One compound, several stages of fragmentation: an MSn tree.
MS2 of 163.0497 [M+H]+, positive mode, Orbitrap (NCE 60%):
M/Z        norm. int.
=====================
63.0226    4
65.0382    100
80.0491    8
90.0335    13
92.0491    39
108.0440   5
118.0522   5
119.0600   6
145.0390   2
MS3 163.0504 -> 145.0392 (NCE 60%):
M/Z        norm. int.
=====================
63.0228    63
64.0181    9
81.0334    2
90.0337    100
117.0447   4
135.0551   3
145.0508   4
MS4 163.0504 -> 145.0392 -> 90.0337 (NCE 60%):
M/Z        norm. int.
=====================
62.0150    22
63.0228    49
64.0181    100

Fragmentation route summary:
C8H7N2O2+ -(H2O)-> C8H5N2O+ -(C2HNO)-> C6H4N+
Elemental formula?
C8H6N2O2
What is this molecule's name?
1H-indazole-5-carboxylic Acid
Compound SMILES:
O=C(O)c1ccc2[nH]ncc2c1
